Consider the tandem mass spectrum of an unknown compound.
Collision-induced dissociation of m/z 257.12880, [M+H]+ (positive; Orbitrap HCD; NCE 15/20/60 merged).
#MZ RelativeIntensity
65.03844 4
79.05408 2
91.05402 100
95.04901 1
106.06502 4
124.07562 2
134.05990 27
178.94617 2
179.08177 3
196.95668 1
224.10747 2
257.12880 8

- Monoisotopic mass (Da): 256.1212
- Give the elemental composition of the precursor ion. C15H17N2O2+
- Assign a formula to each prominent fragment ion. 134.05990 C8H8NO+, 106.06502 C7H8N+, 91.05402 C7H7+
- Formula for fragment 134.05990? C8H8NO+
- What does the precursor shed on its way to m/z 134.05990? C7H9NO
- Notable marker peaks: 91.05402 = benzyl/tropylium
- Which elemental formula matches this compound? C15H16N2O2
- How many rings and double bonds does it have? 9
- What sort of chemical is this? Benzene and substituted derivatives / Phenylmethylamines
- Functional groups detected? amide, aniline nitrogen, benzene ring
- Candidate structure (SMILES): Cc1ccc(C(=O)NO)cc1NCc1ccccc1
- Which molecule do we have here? TH34
